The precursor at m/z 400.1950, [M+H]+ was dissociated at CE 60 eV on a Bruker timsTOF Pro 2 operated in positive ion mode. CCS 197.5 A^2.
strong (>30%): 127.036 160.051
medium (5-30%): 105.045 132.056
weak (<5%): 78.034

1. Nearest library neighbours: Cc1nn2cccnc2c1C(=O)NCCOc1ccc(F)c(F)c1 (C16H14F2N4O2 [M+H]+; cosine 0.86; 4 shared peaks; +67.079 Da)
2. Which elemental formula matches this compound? C21H23F2N5O
3. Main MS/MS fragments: 160.051 C8H6N3O+, 132.056 C7H6N3+, 127.036 C7H5F2+
4. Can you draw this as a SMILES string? CCC(c1ccc(F)cc1F)N1CCN(C(=O)c2cnn3ccc(C)nc23)CC1
